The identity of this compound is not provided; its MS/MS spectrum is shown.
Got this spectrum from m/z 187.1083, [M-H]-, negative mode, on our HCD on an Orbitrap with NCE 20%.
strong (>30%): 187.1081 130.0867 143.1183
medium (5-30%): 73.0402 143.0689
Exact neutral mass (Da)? 188.1161
So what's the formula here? C8H16N2O3
Any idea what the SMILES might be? CC(C)CC(NC(=O)CN)C(=O)O
Which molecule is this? Glycyl-L-leucine
